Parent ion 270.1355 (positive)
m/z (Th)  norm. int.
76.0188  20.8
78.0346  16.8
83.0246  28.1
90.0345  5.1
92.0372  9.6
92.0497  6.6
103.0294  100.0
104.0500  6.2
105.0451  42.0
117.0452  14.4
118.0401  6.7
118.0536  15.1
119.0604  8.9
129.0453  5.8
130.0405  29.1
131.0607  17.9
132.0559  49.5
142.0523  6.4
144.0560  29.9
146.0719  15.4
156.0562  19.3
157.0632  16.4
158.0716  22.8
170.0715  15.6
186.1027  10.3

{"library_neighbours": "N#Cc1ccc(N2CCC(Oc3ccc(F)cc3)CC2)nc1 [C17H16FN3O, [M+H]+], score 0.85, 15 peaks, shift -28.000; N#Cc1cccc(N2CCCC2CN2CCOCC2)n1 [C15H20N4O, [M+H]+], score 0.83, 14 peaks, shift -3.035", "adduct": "[M+H]+", "neutral_mass": "269.1277", "formula": "C14H15N5O", "groups": "nitrile; pyridine; piperidine", "smiles": "n1cc(N2CCCC(c3nc(C)no3)C2)ccc1C#N", "instrument": "Bruker timsTOF Pro 2", "collision_energy": "60 eV", "ccs": "163.8"}
